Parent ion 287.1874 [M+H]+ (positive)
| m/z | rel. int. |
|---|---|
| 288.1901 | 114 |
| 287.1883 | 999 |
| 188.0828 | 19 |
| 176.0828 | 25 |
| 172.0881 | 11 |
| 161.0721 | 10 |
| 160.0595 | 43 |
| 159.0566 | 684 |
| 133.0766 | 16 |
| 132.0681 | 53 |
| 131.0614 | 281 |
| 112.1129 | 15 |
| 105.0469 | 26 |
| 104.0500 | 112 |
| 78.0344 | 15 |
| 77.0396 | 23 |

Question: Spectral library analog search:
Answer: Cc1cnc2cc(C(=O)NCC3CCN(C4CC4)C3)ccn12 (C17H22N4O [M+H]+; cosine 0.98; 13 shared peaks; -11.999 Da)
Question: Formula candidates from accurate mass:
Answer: C16H22N4O (+2.7 ppm), C15H27ClN2O (-3.7 ppm), C9H19FN10 (+8.1 ppm); 11 CHNOPSFCl formulas within 10 ppm
Question: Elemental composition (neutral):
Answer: C16H22N4O
Question: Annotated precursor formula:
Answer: C16H23N4O+
Question: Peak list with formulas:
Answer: 159.0566 C9H7N2O+, 131.0614 C8H7N2+
Question: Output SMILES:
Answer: Cc1cnc2cc(C(=O)NCC3(C)CCCNC3)ccn12
Question: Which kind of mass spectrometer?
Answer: Bruker timsTOF Pro 2
Question: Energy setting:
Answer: 20/40/60 eV combined
Question: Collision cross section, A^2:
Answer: 175.4
